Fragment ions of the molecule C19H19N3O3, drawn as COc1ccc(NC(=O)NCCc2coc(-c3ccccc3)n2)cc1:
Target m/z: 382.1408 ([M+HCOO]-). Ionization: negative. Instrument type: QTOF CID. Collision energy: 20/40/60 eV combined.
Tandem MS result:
107.037/100;
122.060/46;
336.131/13;
337.144/8
Collision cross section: 201.5
